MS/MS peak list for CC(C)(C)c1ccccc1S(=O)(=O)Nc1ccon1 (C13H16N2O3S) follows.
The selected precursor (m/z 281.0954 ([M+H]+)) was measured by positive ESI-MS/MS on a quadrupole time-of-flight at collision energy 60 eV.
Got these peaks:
77.039;6
79.055;3
91.055;100
103.055;3
105.071;7
115.055;2
CCS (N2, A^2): 160.3
